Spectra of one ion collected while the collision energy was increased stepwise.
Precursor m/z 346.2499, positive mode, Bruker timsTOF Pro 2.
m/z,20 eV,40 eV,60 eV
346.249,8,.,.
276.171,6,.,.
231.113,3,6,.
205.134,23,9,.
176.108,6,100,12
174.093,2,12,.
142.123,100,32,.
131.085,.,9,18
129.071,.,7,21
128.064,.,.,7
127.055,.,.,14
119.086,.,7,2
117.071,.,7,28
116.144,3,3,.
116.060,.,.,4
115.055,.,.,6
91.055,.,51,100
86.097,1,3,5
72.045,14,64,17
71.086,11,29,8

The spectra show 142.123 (C8H16NO+) as the strongest signal at low energy, with 91.055 (C7H7+) taking its place at high energy.
1. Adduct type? [M+H]+
2. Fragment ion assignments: 205.134 C12H17N2O+, 176.108 C11H14NO+, 174.093 C11H12NO+, 142.123 C8H16NO+, 131.085 C10H11+, 129.071 C10H9+, 127.055 C10H7+, 117.071 C9H9+
3. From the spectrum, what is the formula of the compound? C20H31N3O2
4. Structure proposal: N(CC)(C(=O)NCC1CC(=O)N(C)C1c1ccccc1)C(CC)CC
